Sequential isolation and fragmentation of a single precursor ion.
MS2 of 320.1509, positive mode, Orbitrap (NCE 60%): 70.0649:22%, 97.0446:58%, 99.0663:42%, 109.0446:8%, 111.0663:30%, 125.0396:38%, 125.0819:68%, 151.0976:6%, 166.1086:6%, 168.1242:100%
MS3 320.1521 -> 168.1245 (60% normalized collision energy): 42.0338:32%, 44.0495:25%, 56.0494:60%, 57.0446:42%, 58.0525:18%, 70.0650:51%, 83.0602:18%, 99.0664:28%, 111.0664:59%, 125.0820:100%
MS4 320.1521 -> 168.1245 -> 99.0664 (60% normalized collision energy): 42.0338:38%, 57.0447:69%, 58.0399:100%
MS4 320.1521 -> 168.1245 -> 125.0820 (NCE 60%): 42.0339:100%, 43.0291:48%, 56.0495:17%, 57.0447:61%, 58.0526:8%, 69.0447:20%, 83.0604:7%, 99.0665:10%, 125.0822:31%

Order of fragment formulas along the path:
C15H19FN5O2+ -(C8H5FO2)-> C7H14N5+ -(C4H7N)-> C3H7N4+
C15H19FN5O2+ -(C8H5FO2)-> C7H14N5+ -(C2H5N)-> C5H9N4+
- By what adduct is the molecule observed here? [M+H]+
- What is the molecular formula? C15H18FN5O2
- Proposed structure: Cn1cnnc1N1CCN(C(C(=O)O)c2ccc(F)cc2)CC1
- Identify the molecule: 2-(4-fluorophenyl)-2-[4-(4-methyl-4H-1,2,4-triazol-3-yl)piperazin-1-yl]acetic acid
